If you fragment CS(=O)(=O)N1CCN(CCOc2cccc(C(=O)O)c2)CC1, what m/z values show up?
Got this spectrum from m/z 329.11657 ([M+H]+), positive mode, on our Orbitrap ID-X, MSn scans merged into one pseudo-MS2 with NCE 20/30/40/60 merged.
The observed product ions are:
+++ (above 30% of base peak)	70.06490 [C4H8N+],97.07595 [C5H9N2+],99.09146 [C5H11N2+],191.08482 [C7H15N2O2S+],231.11298 [C13H15N2O2+],232.12077 [C13H16N2O2+],329.11645 [C14H21N2O5S+]
++ (5-30%)	44.04942 [C2H6N+],56.04936 [C3H6N+],58.06499 [C3H8N+],68.04938 [C4H6N+],81.04465 [C4H5N2+],82.05246 [C4H6N2+],84.06798 [C4H8N2+],84.08054 [C5H10N+],85.07574 [C4H9N2+],109.07597 [C6H9N2+],112.09938 [C6H12N2+],251.13910 [C13H19N2O3+]
+ (below 5%)	113.10717 [C6H13N2+]
